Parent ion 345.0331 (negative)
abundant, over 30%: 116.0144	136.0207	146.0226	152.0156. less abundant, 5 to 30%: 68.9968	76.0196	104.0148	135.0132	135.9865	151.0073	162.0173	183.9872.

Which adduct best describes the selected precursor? [M-H]-
Neutral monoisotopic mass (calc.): 346.0399
Which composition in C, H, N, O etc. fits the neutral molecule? C14H10F4N2O2S
Precursor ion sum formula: C14H9F4N2O2S-
Major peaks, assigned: 183.9872 C7H3FNO2S-, 146.0226 C6H3F3N-, 136.0207 C7H3FNO-, 135.9865 C6H2NOS-, 135.0132 C7H2FNO-, 116.0144 C7H2NO-, 76.0196 C5H2N-, 68.9968 CF3-
Translate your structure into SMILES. CS(=O)c1ccc(NC(=O)c2ccc(C(F)(F)F)nc2)cc1F
State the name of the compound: N-(3-fluoro-4-methanesulfinylphenyl)-6-(trifluoromethyl)pyridine-3-carboxamide
Instrument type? Bruker timsTOF Pro 2
Which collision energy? 60 eV
CCS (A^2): 172.9
